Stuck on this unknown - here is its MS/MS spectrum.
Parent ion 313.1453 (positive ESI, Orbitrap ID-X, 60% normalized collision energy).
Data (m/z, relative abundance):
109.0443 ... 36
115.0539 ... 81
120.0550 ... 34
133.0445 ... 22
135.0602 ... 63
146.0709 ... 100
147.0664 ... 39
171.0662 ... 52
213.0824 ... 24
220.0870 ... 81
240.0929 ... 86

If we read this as [M+H]+, the neutral should be 313.1453 - 1.0073 = 312.1380 Da.
How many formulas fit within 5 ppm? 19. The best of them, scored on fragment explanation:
C20H16N4 +1.7 ppm, 76%
C17H17FN4O -2.0 ppm, 100%
C10H14F2N10 +3.0 ppm, 100%
C12H20N6O2S +3.8 ppm, 55%
No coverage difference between C17H17FN4O and C10H14F2N10 was observed; formula = C17H17FN4O (-2.0 ppm, RDBE 11).
Can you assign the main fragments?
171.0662 C9H7N4+, loss of C8H11FO
147.0664 C7H7N4+, loss of C10H11FO
135.0602 C9H8F+, loss of C8H10N4O
133.0445 C9H6F+, loss of C8H12N4O
115.0539 C9H7+, loss of C8H11FN4O
109.0443 C7H6F+, loss of C10H12N4O; fluorobenzyl
Everything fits COC(C)(CNc1ncnc2ncccc12)c1ccccc1F, a C17H17FN4O molecule.
